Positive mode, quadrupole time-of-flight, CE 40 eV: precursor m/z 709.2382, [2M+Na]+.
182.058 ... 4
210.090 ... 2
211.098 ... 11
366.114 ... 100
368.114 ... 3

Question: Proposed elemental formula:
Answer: C19H21NO3S
Question: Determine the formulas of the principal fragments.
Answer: 366.114 C19H21NNaO3S+; 182.058 C10H9NNaO+
Question: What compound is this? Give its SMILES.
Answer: COc1cccc(S(=O)CC(=O)NC(c2ccccc2)C2CC2)c1
Question: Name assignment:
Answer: N-[cyclopropyl(phenyl)methyl]-2-(3-methoxybenzenesulfinyl)acetamide
